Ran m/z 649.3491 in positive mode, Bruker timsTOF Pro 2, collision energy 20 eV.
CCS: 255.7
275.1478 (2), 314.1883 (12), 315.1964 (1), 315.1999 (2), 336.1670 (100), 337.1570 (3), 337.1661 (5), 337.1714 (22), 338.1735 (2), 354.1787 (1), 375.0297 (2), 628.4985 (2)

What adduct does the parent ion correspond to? [2M+Na]+. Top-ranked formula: C18H23N3O2.
